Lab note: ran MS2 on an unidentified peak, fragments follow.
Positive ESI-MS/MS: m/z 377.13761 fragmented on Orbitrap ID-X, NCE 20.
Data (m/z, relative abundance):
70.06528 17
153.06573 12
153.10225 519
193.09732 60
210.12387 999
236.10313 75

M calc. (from [M+H]+): 377.13761 - 1.0073 = 376.1303 Da
Formula: C18H21ClN4O3, +0.3 ppm, RDBE 10 (one of 64 candidates at 5 ppm).
Reading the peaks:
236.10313 C11H14N3O3+, loss of C7H8ClN
210.12387 C10H16N3O2+, loss of C8H6ClNO
193.09732 C10H13N2O2+, loss of C8H9ClN2O
153.10225 C8H13N2O+, loss of C10H9ClN2O2
Annotation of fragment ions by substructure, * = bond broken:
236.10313 *C(=O)NCC(=O)N1CCCC1c1cc(C)on1
210.12387 *NCC(=O)N1CCCC1c1cc(C)on1
193.09732 *CC(=O)N1CCCC1c1cc(C)on1
153.10225 *N1CCCC1c1cc(C)on1
Structure: c1cc(CNC(=O)NCC(=O)N2CCCC2c2cc(C)on2)ccc1Cl (C18H21ClN4O3).
